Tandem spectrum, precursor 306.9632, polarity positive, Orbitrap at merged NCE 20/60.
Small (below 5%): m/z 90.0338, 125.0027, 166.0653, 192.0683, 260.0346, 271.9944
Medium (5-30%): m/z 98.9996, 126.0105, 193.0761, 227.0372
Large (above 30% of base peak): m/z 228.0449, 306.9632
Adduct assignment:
[M+H]+
Give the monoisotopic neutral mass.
305.9559
What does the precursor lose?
Br (a bromine radical) to 228.0449, BrH (hydrogen bromide) to 227.0372
Elemental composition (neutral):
C13H8BrClN2
Unsaturation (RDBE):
10
Can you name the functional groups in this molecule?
benzene ring, imidazole, aryl chloride, aryl bromide
SMILES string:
Clc1ccc2nc(-c3cccc(Br)c3)[nH]c2c1
